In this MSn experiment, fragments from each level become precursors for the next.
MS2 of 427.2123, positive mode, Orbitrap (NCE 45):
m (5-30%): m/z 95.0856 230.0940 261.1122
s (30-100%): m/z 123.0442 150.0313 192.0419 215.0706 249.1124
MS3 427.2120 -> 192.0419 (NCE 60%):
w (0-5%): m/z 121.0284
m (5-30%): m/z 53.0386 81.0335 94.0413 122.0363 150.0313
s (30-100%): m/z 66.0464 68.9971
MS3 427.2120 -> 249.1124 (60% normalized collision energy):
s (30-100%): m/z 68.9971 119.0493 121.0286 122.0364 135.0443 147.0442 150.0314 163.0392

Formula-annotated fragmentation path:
C25H31O6+ -(C15H23O2)-> C10H8O4+
C25H31O6+ -(C11H14O2)-> C14H17O4+
adduct	[M+H]+
formula	C25H30O6
smiles	CCCCCc1cc2cc(O)cc(Oc3c(O)cc(O)cc3CCCCC)c2c(=O)o1
